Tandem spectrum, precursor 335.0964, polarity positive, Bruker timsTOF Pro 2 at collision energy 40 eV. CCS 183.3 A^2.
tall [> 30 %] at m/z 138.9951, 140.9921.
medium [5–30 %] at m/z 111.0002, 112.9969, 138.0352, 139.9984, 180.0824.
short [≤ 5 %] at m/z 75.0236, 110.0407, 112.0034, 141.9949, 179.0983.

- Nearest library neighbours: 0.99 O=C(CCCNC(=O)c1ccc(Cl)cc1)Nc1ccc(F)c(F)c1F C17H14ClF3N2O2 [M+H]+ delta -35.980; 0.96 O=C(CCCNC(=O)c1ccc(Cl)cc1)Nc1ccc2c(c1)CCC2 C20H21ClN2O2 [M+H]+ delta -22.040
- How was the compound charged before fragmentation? [M+H]+
- What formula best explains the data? C17H16ClFN2O2
- What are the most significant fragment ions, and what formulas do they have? 180.0824 C10H11FNO+, 179.0983 C10H12FN2+, 138.9951 C7H4ClO+, 138.0352 C7H5FNO+, 111.0002 C6H4Cl+, 110.0407 C6H5FN+
- Count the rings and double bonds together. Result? 10
- Substructure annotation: amide, benzene ring, aryl fluoride, aryl chloride
- What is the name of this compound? 4-[(4-chlorophenyl)formamido]-N-(4-fluorophenyl)butanamide
- Give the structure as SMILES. C(=O)(NCCCC(=O)Nc1ccc(F)cc1)c1ccc(Cl)cc1
